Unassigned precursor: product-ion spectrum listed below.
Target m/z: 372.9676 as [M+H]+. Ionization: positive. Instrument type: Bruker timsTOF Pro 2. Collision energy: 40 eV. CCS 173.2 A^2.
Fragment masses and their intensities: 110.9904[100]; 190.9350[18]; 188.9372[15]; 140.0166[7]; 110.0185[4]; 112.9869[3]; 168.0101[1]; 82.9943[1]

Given [M+H]+, one obtains M = 372.9676 - 1.0073 = 371.9603 Da.
Elemental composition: C13H13BrN2O2S2, +0.4 ppm, RDBE 8.
Fragment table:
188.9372 C6H6BrS+, loss of C7H8N2O2S
140.0166 C6H6NOS+, loss of C7H8BrNOS
110.9904 C5H3OS+, loss of C8H11BrN2OS
110.0185 C6H6S+, loss of C7H8BrN2O2S
Matched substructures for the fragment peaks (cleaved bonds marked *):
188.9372 *CCc1ccc(Br)s1
140.0166 *CNC(=O)c1cccs1
110.9904 *C(=O)c1cccs1
110.0185 *CCc1ccc(*)s1
Identified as N-[2-(5-bromothiophen-2-yl)ethyl]-2-[(thiophen-2-yl)formamido]acetamide (C13H13BrN2O2S2); SMILES: O=C(CNC(=O)c1cccs1)NCCc1ccc(Br)s1
